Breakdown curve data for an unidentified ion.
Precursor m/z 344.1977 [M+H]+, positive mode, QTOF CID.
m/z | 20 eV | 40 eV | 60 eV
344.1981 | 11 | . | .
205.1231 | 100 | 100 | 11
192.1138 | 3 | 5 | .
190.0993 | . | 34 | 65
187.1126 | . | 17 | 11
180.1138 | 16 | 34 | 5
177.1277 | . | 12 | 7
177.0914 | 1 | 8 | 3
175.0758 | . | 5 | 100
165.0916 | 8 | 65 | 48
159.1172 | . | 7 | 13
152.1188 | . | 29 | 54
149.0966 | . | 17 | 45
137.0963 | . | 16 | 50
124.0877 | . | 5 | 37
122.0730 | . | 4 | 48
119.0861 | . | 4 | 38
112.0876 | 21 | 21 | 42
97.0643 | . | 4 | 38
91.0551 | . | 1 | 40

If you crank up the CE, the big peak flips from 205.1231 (C13H17O2+) to 175.0758 (C11H11O2+).
1. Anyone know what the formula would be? C19H25N3O3
2. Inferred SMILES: Cc1c(C)c2c(c(C)c1O)CCC(C)(C(=O)N(C)c1ccn(C)n1)O2
